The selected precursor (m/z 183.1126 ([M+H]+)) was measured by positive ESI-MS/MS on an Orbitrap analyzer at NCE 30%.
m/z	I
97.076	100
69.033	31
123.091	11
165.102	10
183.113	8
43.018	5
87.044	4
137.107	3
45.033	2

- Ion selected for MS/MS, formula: C9H15N2O2+
- Assign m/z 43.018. C2H3O+
- Neutral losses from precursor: H2O (water) to 165.102; C2H4O2 (acetic acid) to 123.091
- Candidate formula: C9H14N2O2
- Groups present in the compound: carboxylic acid, pyrazole
- Enter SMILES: Cc1cc(C)n(C(C)CC(=O)O)n1
